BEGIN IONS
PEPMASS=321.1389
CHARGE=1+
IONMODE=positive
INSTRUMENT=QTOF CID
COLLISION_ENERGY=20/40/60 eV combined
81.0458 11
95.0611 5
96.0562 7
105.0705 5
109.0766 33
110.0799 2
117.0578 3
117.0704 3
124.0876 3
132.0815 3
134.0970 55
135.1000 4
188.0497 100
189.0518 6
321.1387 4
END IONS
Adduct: [M+H]+
Formula: C15H20N4O2S
Smiles: O=S(=O)(NCCCn1cccn1)N1CCc2ccccc2C1
Name: N-[3-(1H-pyrazol-1-yl)propyl]-1,2,3,4-tetrahydroisoquinoline-2-sulfonamide
